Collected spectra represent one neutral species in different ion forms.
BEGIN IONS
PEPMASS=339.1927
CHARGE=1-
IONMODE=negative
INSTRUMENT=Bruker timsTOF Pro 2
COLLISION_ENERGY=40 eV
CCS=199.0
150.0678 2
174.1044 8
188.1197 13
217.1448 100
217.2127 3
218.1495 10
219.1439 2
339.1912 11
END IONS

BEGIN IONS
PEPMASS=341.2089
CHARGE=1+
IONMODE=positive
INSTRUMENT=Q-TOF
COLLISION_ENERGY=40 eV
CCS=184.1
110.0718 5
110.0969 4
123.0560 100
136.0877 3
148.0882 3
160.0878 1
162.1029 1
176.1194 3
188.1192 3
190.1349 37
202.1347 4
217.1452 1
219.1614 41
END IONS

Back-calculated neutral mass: 340.2000 from 339.1927 as [M-H]-, 340.2016 from 341.2089 as [M+H]+.
Empirical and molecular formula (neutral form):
C18H24N6O
MS2 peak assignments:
from the [M+H]+ precursor, 219.1614 C12H19N4+; 202.1347 C12H16N3+; 190.1349 C11H16N3+; 123.0560 C6H7N2O+; 110.0718 C5H8N3+
Structural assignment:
Cc1[nH]nc(C(=O)N2CC(c3nc(C4CC4)n[nH]3)C(C3CC3)C2)c1C
